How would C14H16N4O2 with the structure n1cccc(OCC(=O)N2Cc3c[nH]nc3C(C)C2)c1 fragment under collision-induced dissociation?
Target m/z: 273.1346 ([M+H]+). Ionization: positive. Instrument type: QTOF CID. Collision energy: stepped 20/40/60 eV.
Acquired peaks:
strong (>30%): 136.0877 [C7H10N3+] 273.1350 [C14H17N4O2+]
medium (5-30%): 120.0569 [C6H6N3+] 121.0768 [C7H9N2+] 136.0401 [C7H6NO2+] 138.1032 [C7H12N3+] 150.1031 [C8H12N3+] 178.0983 [C9H12N3O+]
